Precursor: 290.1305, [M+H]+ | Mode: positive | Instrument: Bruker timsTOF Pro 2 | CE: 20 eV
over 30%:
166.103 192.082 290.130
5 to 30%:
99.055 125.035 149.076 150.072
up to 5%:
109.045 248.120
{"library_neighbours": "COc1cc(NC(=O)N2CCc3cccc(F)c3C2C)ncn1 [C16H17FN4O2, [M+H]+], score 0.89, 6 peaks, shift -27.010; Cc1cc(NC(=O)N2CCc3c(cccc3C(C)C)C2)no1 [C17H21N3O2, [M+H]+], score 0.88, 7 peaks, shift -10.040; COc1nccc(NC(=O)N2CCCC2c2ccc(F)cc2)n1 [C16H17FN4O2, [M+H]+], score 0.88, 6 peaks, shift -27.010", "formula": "C15H16FN3O2", "precursor_ion": "C15H17FN3O2+", "smiles": "Cc1cc(NC(=O)N2CCc3cccc(F)c3C2C)no1", "name": "8-fluoro-1-methyl-N-(5-methyl-1,2-oxazol-3-yl)-1,2,3,4-tetrahydroisoquinoline-2-carboxamide"}
